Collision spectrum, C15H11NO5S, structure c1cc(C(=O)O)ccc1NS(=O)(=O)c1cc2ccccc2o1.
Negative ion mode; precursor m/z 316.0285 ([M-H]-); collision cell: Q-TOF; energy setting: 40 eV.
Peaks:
peak_mz = 91.0425 | RelativeIntensity = 3 | ann = C6H5N-; peak_mz = 102.0352 | RelativeIntensity = 4 | ann = C7H4N-; peak_mz = 116.0262 | RelativeIntensity = 4 | ann = C8H4O-; peak_mz = 117.0344 | RelativeIntensity = 26 | ann = C8H5O-; peak_mz = 131.0379 | RelativeIntensity = 100; peak_mz = 133.0292 | RelativeIntensity = 10; peak_mz = 135.0326 | RelativeIntensity = 7 | ann = C7H5NO2-; peak_mz = 179.0738 | RelativeIntensity = 7; peak_mz = 180.0813 | RelativeIntensity = 9; peak_mz = 207.0694 | RelativeIntensity = 5; peak_mz = 208.0771 | RelativeIntensity = 64; peak_mz = 252.0666 | RelativeIntensity = 4; peak_mz = 272.0397 | RelativeIntensity = 11 | ann = C14H10NO3S-; peak_mz = 316.0297 | RelativeIntensity = 11 | ann = C15H10NO5S-
Collision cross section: 171.3
